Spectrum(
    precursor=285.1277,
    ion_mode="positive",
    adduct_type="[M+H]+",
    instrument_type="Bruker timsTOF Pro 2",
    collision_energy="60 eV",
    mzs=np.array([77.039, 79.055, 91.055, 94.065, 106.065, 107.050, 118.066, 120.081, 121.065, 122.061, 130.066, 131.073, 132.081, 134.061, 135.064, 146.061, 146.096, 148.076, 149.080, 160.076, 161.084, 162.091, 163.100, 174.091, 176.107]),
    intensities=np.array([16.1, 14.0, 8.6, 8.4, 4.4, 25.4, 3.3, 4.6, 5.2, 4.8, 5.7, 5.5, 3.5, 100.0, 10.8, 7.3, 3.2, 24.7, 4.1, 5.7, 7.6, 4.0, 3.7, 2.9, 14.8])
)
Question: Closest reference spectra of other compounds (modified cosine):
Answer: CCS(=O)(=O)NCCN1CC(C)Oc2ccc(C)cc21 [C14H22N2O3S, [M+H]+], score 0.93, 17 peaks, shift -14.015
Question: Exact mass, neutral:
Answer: 284.1195
Question: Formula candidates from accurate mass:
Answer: C10H21FN2O4S (-0.6 ppm), C11H25O4PS (-2.4 ppm), C13H20N2O3S (+3.4 ppm), C13H20F4S (-6.2 ppm), C14H13FN6 (+6.5 ppm); 30 CHNOPSFCl formulas within 10 ppm
Question: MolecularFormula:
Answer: C13H20N2O3S
Question: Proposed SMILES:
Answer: Cc1ccc2c(c1)OC(C)CN2CCNS(C)(=O)=O
